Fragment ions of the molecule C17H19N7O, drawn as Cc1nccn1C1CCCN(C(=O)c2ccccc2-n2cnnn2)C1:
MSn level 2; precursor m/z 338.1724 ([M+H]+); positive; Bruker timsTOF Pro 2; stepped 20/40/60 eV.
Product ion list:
0-5% | 120.043 [C7H6NO+],146.049 [C8H6N2O+]
5-30% | 117.045 [C7H5N2+],228.115 [C13H14N3O+],338.174 [C17H20N7O+],83.061 [C4H7N2+],310.167
30-100% | 145.040 [C8H5N2O+],84.082 [C5H10N+],90.035 [C6H4N+]
